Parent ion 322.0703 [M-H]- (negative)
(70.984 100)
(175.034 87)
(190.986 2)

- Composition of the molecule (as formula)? C14H17N3O2S2
- SMILES: c1c(-c2ccccc2)nsc1NC(=O)NC(C)CS(C)=O
- Instrument: Bruker timsTOF Pro 2
- Which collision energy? 60 eV
- Collision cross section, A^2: 180.1
